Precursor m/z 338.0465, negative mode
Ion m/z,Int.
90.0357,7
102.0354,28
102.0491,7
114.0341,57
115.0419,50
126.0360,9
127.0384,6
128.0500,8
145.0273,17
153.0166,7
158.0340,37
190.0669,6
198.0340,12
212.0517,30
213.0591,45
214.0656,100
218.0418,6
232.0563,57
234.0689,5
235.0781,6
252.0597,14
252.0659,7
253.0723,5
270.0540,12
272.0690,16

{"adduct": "[M-H]-", "candidate_formulas": "C16H12F3NO2S (-0.9 ppm), C9H9F4N7OS (+3.6 ppm), C16H9F4NO3 (+5.7 ppm), C10H15ClFN5O3S (-9.0 ppm); 101 CHNOPSFCl formulas within 10 ppm", "formula": "C16H12F3NO2S", "smiles": "N#Cc1cccc(CS(=O)(=O)Cc2cccc(C(F)(F)F)c2)c1", "instrument": "Bruker timsTOF Pro 2", "collision_energy": "60 eV", "ccs": "168.7"}
